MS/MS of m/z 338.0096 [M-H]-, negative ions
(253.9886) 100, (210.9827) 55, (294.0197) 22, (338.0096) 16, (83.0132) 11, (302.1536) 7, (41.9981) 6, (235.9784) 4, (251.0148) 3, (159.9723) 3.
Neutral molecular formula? C14H11Cl2N3O3. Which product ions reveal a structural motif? 41.9981 = cyanate. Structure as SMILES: O=C1CC(NC(=O)c2cn(-c3ccc(Cl)c(Cl)c3)cn2)CO1. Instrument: Orbitrap ID-X. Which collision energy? 20% (normalized).
